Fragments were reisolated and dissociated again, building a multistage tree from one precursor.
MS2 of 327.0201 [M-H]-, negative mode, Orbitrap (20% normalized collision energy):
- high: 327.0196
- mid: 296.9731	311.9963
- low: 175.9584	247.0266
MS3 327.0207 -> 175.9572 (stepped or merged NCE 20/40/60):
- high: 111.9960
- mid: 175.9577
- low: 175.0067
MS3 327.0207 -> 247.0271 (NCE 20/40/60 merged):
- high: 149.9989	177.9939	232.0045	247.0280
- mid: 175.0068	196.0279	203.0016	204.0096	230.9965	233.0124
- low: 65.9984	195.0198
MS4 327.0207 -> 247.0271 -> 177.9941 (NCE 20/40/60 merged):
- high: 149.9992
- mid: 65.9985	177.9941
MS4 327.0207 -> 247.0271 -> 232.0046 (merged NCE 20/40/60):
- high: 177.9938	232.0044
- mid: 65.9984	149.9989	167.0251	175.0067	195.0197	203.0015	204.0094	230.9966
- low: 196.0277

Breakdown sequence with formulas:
C13H12ClN2O4S- -(C8H9NO2)-> C5H3ClNO2S-
What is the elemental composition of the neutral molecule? C13H13ClN2O4S. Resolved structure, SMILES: COc1ccc(OC)c(NS(=O)(=O)c2ccc(Cl)nc2)c1.
